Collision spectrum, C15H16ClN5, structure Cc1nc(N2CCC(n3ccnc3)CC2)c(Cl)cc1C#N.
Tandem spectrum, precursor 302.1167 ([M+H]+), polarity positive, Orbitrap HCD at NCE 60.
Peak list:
mass_to_charge <- c(55.0540, 69.0444, 123.9945, 169.0161, 170.0710, 180.0320, 206.0478)
abundance <- c(10, 6, 5, 16, 11, 100, 11)
assignment <- c("C4H7+", "C3H5N2+", "C6H3ClN+", NA, "C10H8N3+", "C8H7ClN3+", "C10H9ClN3+")
